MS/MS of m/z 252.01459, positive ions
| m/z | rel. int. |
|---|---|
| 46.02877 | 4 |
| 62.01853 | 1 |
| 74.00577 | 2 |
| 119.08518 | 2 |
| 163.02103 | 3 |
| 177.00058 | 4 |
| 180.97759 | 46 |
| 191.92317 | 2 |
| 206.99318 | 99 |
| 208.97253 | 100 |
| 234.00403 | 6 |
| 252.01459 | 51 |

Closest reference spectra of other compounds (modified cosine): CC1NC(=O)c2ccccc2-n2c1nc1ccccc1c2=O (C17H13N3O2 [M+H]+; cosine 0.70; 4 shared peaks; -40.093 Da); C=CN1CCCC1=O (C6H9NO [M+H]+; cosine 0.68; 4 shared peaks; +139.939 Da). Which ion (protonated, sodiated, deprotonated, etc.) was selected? [M+H]+. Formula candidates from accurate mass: C11H9NO2S2 (-0.6 ppm), C7H6FNO8 (-1.7 ppm), C10H5NO7 (+2.8 ppm), C8H7F2NO4S (+3.7 ppm); 14 CHNOPSFCl formulas within 5 ppm. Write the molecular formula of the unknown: C11H9NO2S2. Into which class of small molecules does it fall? Benzothiophenes / 1-benzothiophenes. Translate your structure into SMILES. O=C1NCCSc2c1sc1ccc(O)cc21. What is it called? kb NB 142-70. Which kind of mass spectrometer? Orbitrap ID-X. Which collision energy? 30% (normalized).
